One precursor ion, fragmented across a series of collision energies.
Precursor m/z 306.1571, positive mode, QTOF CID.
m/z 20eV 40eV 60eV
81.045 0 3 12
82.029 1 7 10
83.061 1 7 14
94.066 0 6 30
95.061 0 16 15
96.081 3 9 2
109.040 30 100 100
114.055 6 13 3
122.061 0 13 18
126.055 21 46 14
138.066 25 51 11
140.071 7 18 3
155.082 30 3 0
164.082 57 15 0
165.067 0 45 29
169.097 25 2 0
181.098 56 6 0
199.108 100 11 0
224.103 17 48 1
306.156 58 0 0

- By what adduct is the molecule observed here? [M+H]+
- What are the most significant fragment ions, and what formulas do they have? 224.103 C10H14N3O3+; 181.098 C9H13N2O2+; 169.097 C8H13N2O2+; 165.067 C8H9N2O2+; 164.082 C8H10N3O+; 155.082 C7H11N2O2+; 140.071 C7H10NO2+; 138.066 C6H8N3O+
- Neutral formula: C14H19N5O3
- Name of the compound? N-methyl-1-[1-(1-methyl-1H-pyrazole-5-carbonyl)azetidin-3-yl]-5-oxopyrrolidine-3-carboxamide
- SMILES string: CNC(=O)C1CC(=O)N(C2CN(C(=O)c3ccnn3C)C2)C1
